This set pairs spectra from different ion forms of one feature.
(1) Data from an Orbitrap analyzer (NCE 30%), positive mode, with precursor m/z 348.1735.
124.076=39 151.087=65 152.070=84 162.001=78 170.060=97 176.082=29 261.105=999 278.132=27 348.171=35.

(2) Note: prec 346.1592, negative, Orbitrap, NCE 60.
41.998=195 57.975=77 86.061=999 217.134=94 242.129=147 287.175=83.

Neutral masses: 347.1662 from 348.1735 as [M+H]+, 347.1665 from 346.1592 as [M-H]-.
1. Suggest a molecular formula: C18H25N3O2S
2. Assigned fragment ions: from the [M+H]+ precursor, 261.105 C14H17N2OS+; 170.060 C11H8NO+; 162.001 C8H4NOS+; 124.076 C7H10NO+
3. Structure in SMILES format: CC(C)C(=O)NC(=S)Nc1ccc(C(=O)N2CCCCCC2)cc1
